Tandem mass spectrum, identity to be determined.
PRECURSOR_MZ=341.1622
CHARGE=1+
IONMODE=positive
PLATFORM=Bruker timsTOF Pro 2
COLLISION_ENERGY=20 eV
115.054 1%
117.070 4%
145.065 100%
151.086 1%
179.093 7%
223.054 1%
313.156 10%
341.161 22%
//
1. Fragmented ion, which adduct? [M+H]+
2. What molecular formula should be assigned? C18H20N4O3
3. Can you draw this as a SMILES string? O=C(NC1CC(C(=O)O)CC1n1ccnn1)c1cccc2c1CCC2
